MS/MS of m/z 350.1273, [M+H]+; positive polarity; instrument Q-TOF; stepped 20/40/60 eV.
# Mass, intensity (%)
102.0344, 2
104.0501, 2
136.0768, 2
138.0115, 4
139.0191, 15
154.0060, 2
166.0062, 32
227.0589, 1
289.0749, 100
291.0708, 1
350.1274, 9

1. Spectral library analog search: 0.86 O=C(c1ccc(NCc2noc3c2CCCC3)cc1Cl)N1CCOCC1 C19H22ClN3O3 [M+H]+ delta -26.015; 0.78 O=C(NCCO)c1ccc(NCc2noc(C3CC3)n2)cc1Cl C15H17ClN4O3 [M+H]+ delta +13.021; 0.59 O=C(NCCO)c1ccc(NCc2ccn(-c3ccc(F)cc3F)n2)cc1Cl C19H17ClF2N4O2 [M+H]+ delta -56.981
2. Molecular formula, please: C17H20ClN3O3
3. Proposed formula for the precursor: C17H21ClN3O3+
4. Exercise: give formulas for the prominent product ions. 289.0749 C15H14ClN2O2+, 166.0062 C8H5ClNO+, 138.0115 C7H5ClN+
5. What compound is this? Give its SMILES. O=C(NCCO)c1ccc(NCc2noc3c2CCCC3)cc1Cl
